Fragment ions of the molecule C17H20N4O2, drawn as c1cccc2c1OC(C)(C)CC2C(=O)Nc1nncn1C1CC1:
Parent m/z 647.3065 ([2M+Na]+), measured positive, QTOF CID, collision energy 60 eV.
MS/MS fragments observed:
#M/Z	INTENSITY	assignment
147.0637	10	C5H8N4Na+
147.0673	5	C7H7N4+
252.0778	8
335.1480	100	C17H20N4NaO2+
Collision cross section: 261.8
